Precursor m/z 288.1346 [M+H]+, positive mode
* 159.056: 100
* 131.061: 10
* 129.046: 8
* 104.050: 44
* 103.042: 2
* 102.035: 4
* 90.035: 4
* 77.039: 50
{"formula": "C15H17N3O3", "precursor_ion": "C15H18N3O3+", "diagnostic_ions": "77.039 = phenyl", "smiles": "Cn1nc(C(=O)NC(CC2CC2)C(=O)O)c2ccccc21", "name": "3-cyclopropyl-2-[(1-methyl-1H-indazol-3-yl)formamido]propanoic acid", "instrument": "Bruker timsTOF Pro 2", "collision_energy": "60 eV", "ccs": "165.2"}
